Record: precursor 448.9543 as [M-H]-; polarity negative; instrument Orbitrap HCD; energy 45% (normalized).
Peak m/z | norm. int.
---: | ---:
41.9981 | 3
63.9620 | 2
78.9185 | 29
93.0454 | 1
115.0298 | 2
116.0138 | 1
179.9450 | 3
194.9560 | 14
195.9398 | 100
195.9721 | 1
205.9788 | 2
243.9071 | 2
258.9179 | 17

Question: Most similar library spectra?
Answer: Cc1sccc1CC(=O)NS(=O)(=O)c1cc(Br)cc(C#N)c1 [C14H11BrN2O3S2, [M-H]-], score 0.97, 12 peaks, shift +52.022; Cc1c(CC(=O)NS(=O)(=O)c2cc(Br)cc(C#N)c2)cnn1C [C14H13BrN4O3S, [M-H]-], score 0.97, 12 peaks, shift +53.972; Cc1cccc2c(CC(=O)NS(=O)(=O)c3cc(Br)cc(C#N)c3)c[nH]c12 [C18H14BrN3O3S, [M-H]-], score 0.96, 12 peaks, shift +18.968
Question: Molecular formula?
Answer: C14H10BrF3N4O3S
Question: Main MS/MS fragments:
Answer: 258.9179 C7H4BrN2O2S-, 179.9450 C7H3BrN-, 78.9185 Br-
Question: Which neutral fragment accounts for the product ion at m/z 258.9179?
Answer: C7H5F3N2O
Question: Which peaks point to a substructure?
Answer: 78.9185 = bromide; 41.9981 = cyanate
Question: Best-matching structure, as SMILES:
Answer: N#Cc1cc(Br)cc(S(=O)(=O)NC(=O)Cc2ccn(CC(F)(F)F)n2)c1
